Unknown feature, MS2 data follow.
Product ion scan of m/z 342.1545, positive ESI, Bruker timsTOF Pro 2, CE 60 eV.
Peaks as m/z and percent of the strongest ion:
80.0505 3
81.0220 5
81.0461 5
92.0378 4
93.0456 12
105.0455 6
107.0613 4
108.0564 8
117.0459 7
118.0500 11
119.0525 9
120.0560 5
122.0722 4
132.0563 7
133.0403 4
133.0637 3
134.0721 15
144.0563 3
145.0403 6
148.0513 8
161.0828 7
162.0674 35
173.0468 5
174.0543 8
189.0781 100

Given [M+H]+, one obtains M = 342.1545 - 1.0073 = 341.1472 Da.
Accurate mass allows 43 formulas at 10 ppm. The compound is C15H18F3N5O (+2.6 ppm, 8 rings plus double bonds).
Fragment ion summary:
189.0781 C9H9N4O+, loss of C6H10F3N
173.0468 C8H5N4O+, loss of C7H14F3N
162.0674 C8H8N3O+, loss of C7H11F3N2
148.0513 C7H6N3O+, loss of C8H13F3N2
145.0403 C8H5N2O+, loss of C7H14F3N3
133.0403 C7H5N2O+, loss of C8H14F3N3
120.0560 C6H6N3+, loss of C9H13F3N2O
119.0525 C5H7F2N+, loss of C10H12FN4O
Assign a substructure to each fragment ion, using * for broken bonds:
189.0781 *C(=O)c1c(C)nn(C)c1-n1cccn1
ID: Cc1nn(C)c(-n2cccn2)c1C(=O)N1CCC(C(F)(F)F)CC1  FORMULA: C15H18F3N5O
